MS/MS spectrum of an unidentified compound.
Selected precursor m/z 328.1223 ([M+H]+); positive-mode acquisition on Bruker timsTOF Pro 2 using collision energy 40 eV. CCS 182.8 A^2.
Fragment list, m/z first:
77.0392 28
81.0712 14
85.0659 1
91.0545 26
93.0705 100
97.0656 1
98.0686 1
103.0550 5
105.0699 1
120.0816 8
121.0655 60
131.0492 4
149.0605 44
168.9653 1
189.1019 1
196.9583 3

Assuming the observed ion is [M+H]+, M is 328.1223 - 1.0073 = 327.1150 Da.
Of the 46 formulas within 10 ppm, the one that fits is C15H21NO5S (+3.0 ppm, RDBE 6).
Which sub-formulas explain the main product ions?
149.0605 C9H9O2+, loss of C6H13NO3S
131.0492 C9H7O+, loss of C6H15NO4S
121.0655 C8H9O+, loss of C7H13NO4S
120.0816 C8H10N+, loss of C7H12O5S
103.0550 C8H7+, loss of C7H15NO5S
93.0705 C7H9+, loss of C8H13NO5S
91.0545 C7H7+, loss of C8H15NO5S; benzyl/tropylium
81.0712 C6H9+, loss of C9H13NO5S
77.0392 C6H5+, loss of C9H17NO5S; phenyl
Portions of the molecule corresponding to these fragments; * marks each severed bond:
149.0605 *C(C(=O)O)c1cccc(C)c1
131.0492 *C(=O)C(*)c1cccc(C)c1
120.0816 *NC(*)c1cccc(C)c1
103.0550 *C(*)c1cccc(C)c1
Our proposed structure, Cc1cccc(C(NS(=O)(=O)CC2CCCCO2)C(=O)O)c1, matches the formula C15H21NO5S.
